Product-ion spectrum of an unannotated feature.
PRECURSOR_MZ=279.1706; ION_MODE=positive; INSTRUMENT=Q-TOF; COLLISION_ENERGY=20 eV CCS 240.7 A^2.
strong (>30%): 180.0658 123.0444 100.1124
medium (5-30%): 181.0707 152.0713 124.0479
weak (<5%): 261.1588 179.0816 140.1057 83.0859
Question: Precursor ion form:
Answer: [M+H]+
Question: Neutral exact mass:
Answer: 278.1630
Question: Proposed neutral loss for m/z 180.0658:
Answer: C6H13N
Question: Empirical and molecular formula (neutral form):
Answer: C15H22N2O3
Question: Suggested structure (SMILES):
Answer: C1(NC(=O)CNC(=O)c2c(C)coc2C)CCCCC1
Question: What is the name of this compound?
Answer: N-cyclohexyl-2-[(2,4-dimethylfuran-3-yl)formamido]acetamide
